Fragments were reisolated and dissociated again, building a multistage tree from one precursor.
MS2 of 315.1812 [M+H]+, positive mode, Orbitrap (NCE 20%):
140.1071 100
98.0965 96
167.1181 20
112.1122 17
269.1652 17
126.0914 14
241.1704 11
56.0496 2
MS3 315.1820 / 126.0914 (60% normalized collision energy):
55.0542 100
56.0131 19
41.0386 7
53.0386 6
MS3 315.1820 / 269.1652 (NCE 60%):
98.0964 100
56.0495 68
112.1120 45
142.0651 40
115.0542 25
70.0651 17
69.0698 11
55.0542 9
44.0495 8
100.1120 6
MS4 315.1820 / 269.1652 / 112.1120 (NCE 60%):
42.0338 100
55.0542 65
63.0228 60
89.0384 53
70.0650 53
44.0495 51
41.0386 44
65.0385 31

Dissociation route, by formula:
C17H23N4O2+, minus C10H11N3O gives C7H12NO+
C17H23N4O2+, minus H2N2O gives C17H21N2O+, minus C10H7NO gives C7H14N+
1. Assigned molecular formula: C17H22N4O2
2. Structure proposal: CC1CCN(C(=O)Cn2cc(C(O)c3ccccc3)nn2)CC1
